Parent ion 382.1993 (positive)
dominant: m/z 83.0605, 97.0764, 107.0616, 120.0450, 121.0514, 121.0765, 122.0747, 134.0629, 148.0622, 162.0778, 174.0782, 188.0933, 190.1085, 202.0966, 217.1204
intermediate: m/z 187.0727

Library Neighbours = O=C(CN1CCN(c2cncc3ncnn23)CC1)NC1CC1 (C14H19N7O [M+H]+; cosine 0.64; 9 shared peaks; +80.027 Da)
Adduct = [M+H]+
Neutral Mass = 381.1913
Candidate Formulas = C16H24FN7O3 (-1.2 ppm), C19H23N7O2 (+1.8 ppm), C18H27N3O6 (+5.3 ppm), C18H30ClF2NO3 (+10.0 ppm); 57 CHNOPSFCl formulas within 10 ppm
Formula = C19H23N7O2
Fragments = 202.0966 C11H12N3O+, 188.0933 C9H10N5+, 162.0778 C7H8N5+, 121.0514 C5H5N4+, 97.0764 C5H9N2+
Smiles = CCOc1ccccc1NC(=O)CN1CCN(c2ccc3nncn3n2)CC1
Instrument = Bruker timsTOF Pro 2
Collision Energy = 60 eV
Ccs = 190.2
